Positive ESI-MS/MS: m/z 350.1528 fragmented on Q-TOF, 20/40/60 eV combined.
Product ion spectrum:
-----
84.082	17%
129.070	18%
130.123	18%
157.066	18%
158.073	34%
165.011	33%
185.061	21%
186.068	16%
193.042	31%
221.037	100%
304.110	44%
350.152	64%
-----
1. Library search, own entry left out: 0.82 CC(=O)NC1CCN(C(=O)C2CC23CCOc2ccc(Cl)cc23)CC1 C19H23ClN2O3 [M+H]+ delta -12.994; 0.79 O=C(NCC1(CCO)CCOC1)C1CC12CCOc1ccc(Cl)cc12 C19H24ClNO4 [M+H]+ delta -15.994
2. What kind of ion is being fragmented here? [M+H]+
3. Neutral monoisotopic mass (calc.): 349.1445
4. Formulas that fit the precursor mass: C19H24ClNO3 (+3.0 ppm), C13H24F4NO3P (+7.2 ppm), C14H22ClF2N5O (-7.4 ppm), C19H21F2NO3 (-9.8 ppm); 59 CHNOPSFCl formulas within 10 ppm
5. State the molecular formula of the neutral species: C19H24ClNO3
6. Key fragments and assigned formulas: 304.110 C17H19ClNO2+, 221.037 C12H10ClO2+, 193.042 C11H10ClO+, 185.061 C12H9O2+, 165.011 C9H6ClO+
7. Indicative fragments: 84.082 = tetrahydropyridinium (piperidine type)
8. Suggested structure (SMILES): C1CC(OCC)CCN1C(=O)C1CC12CCOc1ccc(Cl)cc12
